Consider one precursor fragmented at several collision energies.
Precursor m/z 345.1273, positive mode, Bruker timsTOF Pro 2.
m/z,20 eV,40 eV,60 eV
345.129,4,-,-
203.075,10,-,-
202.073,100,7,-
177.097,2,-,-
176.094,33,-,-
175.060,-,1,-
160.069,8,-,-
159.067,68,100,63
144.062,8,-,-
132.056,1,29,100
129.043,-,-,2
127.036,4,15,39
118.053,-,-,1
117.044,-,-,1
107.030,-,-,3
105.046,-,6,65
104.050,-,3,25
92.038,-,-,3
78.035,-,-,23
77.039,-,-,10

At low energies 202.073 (C9H8N5O+) dominates the spectrum; 132.056 (C7H6N3+) does so at high energies.
The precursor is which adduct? [M+H]+. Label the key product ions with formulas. 202.073 C9H8N5O+; 176.094 C8H10N5+; 159.067 C8H7N4+; 132.056 C7H6N3+; 127.036 C7H5F2+; 104.050 C7H6N+. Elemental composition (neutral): C16H14F2N6O. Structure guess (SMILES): O=C(NCc1cc(F)ccc1F)NCc1cccnc1-n1cncn1.
